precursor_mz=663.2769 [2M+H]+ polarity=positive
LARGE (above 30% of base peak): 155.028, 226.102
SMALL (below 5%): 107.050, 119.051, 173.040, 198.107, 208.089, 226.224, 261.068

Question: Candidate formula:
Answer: C17H21N3O2S
Question: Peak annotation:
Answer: 226.102 C10H16N3OS+; 208.089 C10H14N3S+; 155.028 C6H7N2OS+
Question: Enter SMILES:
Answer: CCNc1nc(C(=O)N2Cc3ccccc3OC(C)(C)C2)cs1
Question: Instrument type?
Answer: Bruker timsTOF Pro 2
Question: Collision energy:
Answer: 60 eV
Question: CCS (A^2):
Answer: 245.3
